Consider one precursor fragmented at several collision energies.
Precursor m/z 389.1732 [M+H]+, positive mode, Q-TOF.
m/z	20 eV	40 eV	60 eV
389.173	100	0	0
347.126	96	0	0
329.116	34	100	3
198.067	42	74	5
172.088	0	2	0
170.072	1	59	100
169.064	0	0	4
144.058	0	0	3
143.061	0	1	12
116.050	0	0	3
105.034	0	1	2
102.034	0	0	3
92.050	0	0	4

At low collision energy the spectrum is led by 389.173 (C21H21N6O2+); at high energy, 170.072 (C10H8N3+) takes over.
Key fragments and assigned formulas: 347.126 C18H15N6O2+; 329.116 C18H13N6O+; 198.067 C11H8N3O+; 170.072 C10H8N3+; 143.061 C9H7N2+. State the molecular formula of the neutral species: C21H20N6O2. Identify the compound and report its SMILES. CC(C)n1nc(-c2ccco2)cc1NC(=O)c1cccc(Nc2ncccn2)c1.
